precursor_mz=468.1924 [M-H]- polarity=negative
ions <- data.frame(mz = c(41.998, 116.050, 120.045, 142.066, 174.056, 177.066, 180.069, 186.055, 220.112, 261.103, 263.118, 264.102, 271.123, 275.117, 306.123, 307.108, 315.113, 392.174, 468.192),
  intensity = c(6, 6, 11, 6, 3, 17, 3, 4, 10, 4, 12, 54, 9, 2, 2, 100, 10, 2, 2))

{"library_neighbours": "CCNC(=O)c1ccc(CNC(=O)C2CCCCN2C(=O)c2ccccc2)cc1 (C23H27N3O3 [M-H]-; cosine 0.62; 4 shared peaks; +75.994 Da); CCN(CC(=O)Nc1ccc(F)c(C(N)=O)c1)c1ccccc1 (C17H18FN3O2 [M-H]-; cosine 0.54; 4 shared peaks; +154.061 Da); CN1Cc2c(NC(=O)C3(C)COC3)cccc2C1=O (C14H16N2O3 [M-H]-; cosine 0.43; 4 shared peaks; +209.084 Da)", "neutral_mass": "469.2002", "formula": "C28H27N3O4", "fragments": "307.108 C18H15N2O3-, 264.102 C17H14NO2-, 177.066 C9H9N2O2-", "diagnostic_ions": "41.998 = cyanate", "smiles": "COC(=O)C(Cc1ccccc1)NC(=O)C(Cc1c[nH]c2ccccc12)NC(=O)c1ccccc1", "instrument": "Orbitrap ID-X", "collision_energy": "30% (normalized)"}
